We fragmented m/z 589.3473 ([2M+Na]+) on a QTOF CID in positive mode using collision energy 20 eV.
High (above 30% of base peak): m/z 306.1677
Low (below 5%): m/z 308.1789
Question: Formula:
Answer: C15H25NO4
Question: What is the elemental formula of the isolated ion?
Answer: C30H50N2NaO8+
